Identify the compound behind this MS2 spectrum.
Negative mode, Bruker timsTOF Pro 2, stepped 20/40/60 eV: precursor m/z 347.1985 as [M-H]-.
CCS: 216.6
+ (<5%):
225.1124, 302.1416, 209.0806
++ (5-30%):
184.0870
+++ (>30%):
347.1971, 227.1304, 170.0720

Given [M-H]-, one obtains M = 347.1985 + 1.0073 = 348.2058 Da.
At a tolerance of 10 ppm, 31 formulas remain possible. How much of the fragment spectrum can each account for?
C20H24N6 -1.3 ppm, 100%
C19H28N2O4 +2.5 ppm, 100%
C17H25FN6O -4.6 ppm, 99%
C19H29ClN4 -6.6 ppm, 96%
C16H32N2O4S -7.2 ppm, 99%
Rather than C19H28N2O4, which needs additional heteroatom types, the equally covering C20H24N6 is selected (-1.3 ppm, RDBE 12).
Fragment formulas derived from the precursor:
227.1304 C13H15N4-, loss of C7H8N2
184.0870 C11H10N3-, loss of C9H13N3
170.0720 C10H8N3-, loss of C10H15N3
Everything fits c1ccc(-c2n[nH]c(C3CCN(Cc4cnn5c4CCC5)CC3)n2)cc1, a C20H24N6 molecule.
